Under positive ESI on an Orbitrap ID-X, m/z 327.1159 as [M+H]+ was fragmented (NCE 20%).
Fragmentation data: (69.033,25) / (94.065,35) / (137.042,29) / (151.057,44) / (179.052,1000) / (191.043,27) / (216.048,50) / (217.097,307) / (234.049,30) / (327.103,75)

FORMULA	C18H18N2O2S
SMILES	c1ccccc1SCCCC(=O)N1CC(=O)Nc2ccccc21
